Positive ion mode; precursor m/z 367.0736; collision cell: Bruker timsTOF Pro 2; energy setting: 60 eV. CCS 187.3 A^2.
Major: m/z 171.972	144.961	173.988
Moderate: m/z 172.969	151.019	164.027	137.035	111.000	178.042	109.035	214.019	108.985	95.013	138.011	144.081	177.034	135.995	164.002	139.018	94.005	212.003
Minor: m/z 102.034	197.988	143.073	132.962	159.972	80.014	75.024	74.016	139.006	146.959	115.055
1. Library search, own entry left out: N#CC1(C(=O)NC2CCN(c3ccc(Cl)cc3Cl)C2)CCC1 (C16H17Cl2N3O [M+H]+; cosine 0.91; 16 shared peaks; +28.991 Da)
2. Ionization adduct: [M+H]+
3. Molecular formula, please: C16H16Cl2N4O2
4. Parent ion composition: C16H17Cl2N4O2+
5. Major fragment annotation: 173.988 C7H6Cl2N+, 171.972 C7H4Cl2N+, 164.027 C9H7ClN+, 144.961 C6H3Cl2+, 137.035 C6H5N2O2+
6. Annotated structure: Cn1nc(C(=O)NC2CCN(c3ccc(Cl)cc3Cl)C2)ccc1=O
7. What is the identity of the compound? N-[1-(2,4-dichlorophenyl)pyrrolidin-3-yl]-1-methyl-6-oxo-1,6-dihydropyridazine-3-carboxamide
